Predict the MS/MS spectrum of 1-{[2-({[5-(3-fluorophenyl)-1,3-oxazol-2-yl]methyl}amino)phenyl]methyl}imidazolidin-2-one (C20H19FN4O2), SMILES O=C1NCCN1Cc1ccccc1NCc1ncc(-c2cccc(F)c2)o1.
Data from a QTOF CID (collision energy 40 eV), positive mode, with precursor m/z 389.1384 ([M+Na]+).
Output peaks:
{"msms": [[107.0216, 100, "C3H4N2NaO+"], [213.0882, 46], [389.1415, 38, "C20H19FN4NaO2+"], [105.0337, 24], [138.0648, 19], [105.0373, 8], [118.0651, 6, "C8H8N+"]]}
